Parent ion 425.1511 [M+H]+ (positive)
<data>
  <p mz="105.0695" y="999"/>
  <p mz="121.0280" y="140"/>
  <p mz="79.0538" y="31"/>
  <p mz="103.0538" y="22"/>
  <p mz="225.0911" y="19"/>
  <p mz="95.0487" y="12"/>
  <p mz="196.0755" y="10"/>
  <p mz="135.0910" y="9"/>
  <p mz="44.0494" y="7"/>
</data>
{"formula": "C23H24N2O4S", "precursor_ion": "C23H25N2O4S+", "fragments": "121.0280 C7H5O2+, 105.0695 C8H9+, 79.0538 C6H7+", "smiles": "CN(C)S(=O)(=O)c1ccc(NC(=O)c2ccc(OCCc3ccccc3)cc2)cc1", "instrument": "Orbitrap ID-X", "collision_energy": "60% (normalized)"}
